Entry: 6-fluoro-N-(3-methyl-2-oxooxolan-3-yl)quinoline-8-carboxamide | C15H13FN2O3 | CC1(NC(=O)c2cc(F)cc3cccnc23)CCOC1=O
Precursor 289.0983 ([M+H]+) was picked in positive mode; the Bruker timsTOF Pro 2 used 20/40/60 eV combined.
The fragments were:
# tall, 30-100%
174.0355 [C10H5FNO+]	146.0406 [C9H5FN+]
# medium, 5-30%
289.0990 [C15H14FN2O3+]	126.0342 [C9H4N+]	173.0515 [C10H6FN2+]	261.1039 [C14H14FN2O2+]	192.0462	243.0933 [C14H12FN2O+]	154.0404
# short, 0-5%
119.0296	99.0233	231.0935 [C13H12FN2O+]	100.0186
